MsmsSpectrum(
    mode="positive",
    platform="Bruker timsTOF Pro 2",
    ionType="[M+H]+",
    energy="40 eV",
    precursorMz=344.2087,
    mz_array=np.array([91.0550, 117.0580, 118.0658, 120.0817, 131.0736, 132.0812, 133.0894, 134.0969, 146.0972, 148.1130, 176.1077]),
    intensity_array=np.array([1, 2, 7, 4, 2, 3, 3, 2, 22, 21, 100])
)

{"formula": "C18H25N5O2", "smiles": "O1C(CNCc2ccccc2N2CCOCC2)CCC1c1ncn[nH]1"}
